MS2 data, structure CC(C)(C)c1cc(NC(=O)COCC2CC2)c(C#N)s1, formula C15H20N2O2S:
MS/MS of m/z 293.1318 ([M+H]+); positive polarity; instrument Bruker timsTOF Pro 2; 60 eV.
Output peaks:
5-30%: 94.066 / 106.066 / 135.001 [C6H3N2S+] / 138.038 / 148.022 [C8H6NS+] / 176.053 [C10H10NS+] / 181.080 [C9H13N2S+] / 205.081 [C11H13N2S+] | >30%: 92.037 / 98.007 / 125.017 [C5H5N2S+] / 133.076 / 149.030 [C8H7NS+] / 151.033 [C7H7N2S+] / 161.018 [C8H5N2S+] / 163.033 [C8H7N2S+] / 165.049 [C8H9N2S+] / 166.056 [C8H10N2S+] / 177.048 [C9H9N2S+] / 219.096 [C12H15N2S+]
